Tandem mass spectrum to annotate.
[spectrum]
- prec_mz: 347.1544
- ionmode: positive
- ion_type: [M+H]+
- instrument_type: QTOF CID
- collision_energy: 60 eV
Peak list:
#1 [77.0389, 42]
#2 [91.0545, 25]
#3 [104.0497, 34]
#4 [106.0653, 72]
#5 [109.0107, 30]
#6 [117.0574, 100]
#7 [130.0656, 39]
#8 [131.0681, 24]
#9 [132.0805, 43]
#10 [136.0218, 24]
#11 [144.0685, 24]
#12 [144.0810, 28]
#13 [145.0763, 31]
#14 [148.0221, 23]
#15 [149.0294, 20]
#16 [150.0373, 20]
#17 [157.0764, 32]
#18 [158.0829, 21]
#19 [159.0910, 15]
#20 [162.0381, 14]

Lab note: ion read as [M+H]+, so M = 347.1544 - 1.0073 = 346.1471 Da.
The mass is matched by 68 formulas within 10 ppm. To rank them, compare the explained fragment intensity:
C17H22N4O2S +2.2 ppm, 100%
C14H23FN4O3S -1.1 ppm, 95%
C14H20F2N4O4 +5.4 ppm, 95%
C10H22N10S2 +0.3 ppm, 92%
C12H23ClN8S +4.7 ppm, 92%
Final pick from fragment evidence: C17H22N4O2S, at +2.2 ppm, RDBE 9.
Reading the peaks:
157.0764 C10H9N2+, loss of C7H14N2O2S
145.0763 C9H9N2+, loss of C8H14N2O2S
144.0810 C10H10N+, loss of C7H13N3O2S
132.0805 C9H10N+, loss of C8H13N3O2S
130.0656 C9H8N+, loss of C8H15N3O2S
117.0574 C8H7N+, loss of C9H16N3O2S
106.0653 C7H8N+, loss of C10H15N3O2S
104.0497 C7H6N+, loss of C10H17N3O2S
77.0389 C6H5+, loss of C11H18N4O2S; phenyl
Substructures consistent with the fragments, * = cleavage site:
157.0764 *c1ccccc1N1CCN(*)CC1
106.0653 *CCc1ccncc1
104.0497 *CCc1ccncc1
77.0389 *c1ccccc1*
Verdict: c1cc(CCN2CCN(c3ccccc3S(N)(=O)=O)CC2)ccn1 (formula C17H22N4O2S).
